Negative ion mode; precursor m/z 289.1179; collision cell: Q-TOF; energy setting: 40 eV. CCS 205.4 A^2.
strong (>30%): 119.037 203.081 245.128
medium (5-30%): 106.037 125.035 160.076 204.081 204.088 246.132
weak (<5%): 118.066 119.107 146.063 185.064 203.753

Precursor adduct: [M-H]-
Q: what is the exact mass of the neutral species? 290.1267
Which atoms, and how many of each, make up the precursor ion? C15H17N2O4-
What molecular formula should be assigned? C15H18N2O4
What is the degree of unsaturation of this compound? 8
Substructures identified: carboxylic acid, amide, lactam, benzene ring
Elucidated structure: CC(C)N1CCC(NC(=O)c2ccc(C(=O)O)cc2)C1=O
So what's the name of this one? 4-{[2-oxo-1-(propan-2-yl)pyrrolidin-3-yl]carbamoyl}benzoic acid
